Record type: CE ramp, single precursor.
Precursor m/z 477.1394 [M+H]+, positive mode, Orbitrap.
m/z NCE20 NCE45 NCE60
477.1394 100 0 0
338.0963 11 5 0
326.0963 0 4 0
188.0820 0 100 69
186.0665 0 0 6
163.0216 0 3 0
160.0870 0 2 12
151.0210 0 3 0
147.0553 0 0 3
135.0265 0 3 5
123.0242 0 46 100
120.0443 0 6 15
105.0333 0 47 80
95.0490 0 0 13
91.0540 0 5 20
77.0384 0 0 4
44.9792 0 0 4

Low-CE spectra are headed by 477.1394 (C25H22FN4O3S+); high-CE spectra are headed by 123.0242 (C7H4FO+).
{"formula": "C25H21FN4O3S", "smiles": "COc1ccccc1-n1c(CNC(=O)c2ccccc2F)nnc1SCC(=O)c1ccccc1"}
